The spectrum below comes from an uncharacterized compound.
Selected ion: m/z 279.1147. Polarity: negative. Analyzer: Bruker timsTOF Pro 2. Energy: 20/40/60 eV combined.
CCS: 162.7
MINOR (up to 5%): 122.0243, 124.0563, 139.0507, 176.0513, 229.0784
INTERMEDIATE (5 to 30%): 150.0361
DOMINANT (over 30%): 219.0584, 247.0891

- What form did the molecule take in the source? [M-H]-
- Molecular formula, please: C14H17FN2O3
- Proper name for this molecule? methyl 2-[(4-fluoro-2-methylphenyl)carbamoyl]pyrrolidine-1-carboxylate
- Output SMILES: N1(C(=O)OC)CCCC1C(=O)Nc1ccc(F)cc1C
